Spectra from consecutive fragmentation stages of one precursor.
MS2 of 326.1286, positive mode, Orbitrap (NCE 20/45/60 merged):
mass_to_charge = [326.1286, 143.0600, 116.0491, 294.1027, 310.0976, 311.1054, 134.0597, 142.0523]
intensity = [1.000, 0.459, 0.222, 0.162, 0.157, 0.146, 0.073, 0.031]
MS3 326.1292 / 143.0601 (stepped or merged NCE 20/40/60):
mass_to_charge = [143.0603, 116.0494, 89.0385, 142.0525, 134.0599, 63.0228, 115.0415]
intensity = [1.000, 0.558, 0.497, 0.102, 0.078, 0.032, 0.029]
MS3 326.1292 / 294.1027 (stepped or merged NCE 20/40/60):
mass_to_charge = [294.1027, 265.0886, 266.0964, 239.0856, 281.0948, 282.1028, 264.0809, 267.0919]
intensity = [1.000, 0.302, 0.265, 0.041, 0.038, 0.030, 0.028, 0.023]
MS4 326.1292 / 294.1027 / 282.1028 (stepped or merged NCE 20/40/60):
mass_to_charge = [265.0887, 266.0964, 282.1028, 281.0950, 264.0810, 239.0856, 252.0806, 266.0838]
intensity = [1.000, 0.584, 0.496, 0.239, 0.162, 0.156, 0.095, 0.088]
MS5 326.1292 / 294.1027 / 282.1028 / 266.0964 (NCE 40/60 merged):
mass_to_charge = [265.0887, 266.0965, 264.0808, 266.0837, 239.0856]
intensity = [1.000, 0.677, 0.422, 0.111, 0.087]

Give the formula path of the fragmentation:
C21H16N3O+, minus CH4O gives C20H12N3+, minus C gives C19H12N3+
Fragmented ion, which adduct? [M+H]+
Which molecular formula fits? C21H15N3O
Canonical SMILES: COc1ccc2ccccc2c1-c1nnc2ccc3ccccc3n12
Substance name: 1-(2-methoxynaphthalen-1-yl)-[1,2,4]triazolo[4,3-a]quinoline
